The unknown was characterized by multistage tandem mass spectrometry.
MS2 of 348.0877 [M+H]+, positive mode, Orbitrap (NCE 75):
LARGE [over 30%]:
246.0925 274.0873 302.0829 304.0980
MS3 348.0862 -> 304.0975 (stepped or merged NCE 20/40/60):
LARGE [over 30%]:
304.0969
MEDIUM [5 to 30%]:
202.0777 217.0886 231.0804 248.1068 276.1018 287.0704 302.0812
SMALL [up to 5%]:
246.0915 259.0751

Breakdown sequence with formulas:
C20H14NO5+ -(CO2)-> C19H14NO3+
Provide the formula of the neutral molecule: C20H13NO5. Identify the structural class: 1-benzopyrans. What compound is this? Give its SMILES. Nc1ccc2c(c1)C1(OC2=O)c2ccc(O)cc2Oc2cc(O)ccc21. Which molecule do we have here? 6-Aminofluorescein.
